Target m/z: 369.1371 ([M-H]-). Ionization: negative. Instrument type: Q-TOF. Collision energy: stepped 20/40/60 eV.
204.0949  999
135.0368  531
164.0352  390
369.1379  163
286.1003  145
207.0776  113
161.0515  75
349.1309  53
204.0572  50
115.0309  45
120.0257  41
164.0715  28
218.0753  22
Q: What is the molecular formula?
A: C19H19FN4O3
Q: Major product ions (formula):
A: 204.0949 C11H11FN3-, 164.0352 C8H6NO3-, 135.0368 C7H4FN2-
Q: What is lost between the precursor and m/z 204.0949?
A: C8H7NO3
Q: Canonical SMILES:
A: Cc1occc1C(=O)NCC(=O)N1CCN(c2cccc(F)c2C#N)CC1
